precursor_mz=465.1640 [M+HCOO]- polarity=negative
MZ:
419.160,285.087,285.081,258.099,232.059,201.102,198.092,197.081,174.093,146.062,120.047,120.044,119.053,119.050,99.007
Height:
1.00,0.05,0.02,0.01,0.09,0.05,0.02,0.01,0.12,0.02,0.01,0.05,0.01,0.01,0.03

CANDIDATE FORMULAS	C22H23F3N2O3 (-0.7 ppm), C17H32ClF2O5P (+3.3 ppm), C15H28F3N2O6P (+5.0 ppm), C14H33ClN4O4S2 (+6.2 ppm), C15H20N10O5 (+9.5 ppm); 173 CHNOPSFCl formulas within 10 ppm
FORMULA	C22H23F3N2O3
SMILES	O=C(NC1CCN(C(=O)c2ccc(COCC(F)(F)F)cc2)CC1)c1ccccc1
NAME	N-(1-{4-[(2,2,2-trifluoroethoxy)methyl]benzoyl}piperidin-4-yl)benzamide
INSTRUMENT	Bruker timsTOF Pro 2
COLLISION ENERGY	40 eV
CCS	217.5
